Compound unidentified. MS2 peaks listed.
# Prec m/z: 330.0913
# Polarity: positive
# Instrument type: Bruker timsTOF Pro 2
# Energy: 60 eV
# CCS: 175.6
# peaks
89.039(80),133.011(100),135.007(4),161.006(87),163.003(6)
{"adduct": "[M+H]+", "neutral_mass": "329.0834", "precursor_ion": "C16H16N3O3S+", "fragments": "161.006 C9H5OS+; 133.011 C8H5S+", "formula": "C16H15N3O3S", "rdbe": "11", "groups": "amide, benzene ring, morpholine, thiophene", "smiles": "Cc1nnc(C2COCCN2C(=O)c2cc3ccccc3s2)o1"}
